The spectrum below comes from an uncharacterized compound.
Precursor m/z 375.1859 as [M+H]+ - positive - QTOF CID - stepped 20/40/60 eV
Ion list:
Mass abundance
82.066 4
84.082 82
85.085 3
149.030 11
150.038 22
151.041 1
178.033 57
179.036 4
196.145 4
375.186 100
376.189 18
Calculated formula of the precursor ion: C19H27N4O2S+. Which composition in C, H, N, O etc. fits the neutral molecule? C19H26N4O2S. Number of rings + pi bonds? 9. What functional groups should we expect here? amide, tertiary amine, benzene ring, piperazine, pyrrolidine, thiazole. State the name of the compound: 3-methyl-6-{[4-(1-methylpyrrolidine-2-carbonyl)piperazin-1-yl]methyl}-2,3-dihydro-1,3-benzothiazol-2-one. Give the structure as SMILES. CN1CCCC1C(=O)N1CCN(Cc2ccc3c(c2)sc(=O)n3C)CC1.
